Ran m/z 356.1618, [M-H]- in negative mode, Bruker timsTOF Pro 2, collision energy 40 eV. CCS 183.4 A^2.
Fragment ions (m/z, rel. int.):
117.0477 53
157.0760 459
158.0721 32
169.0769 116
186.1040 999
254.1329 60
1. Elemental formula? C19H23N3O4
2. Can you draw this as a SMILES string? O=C(O)CCC1CC(C(=O)N2CCCC2c2nc3ccccc3[nH]2)CO1
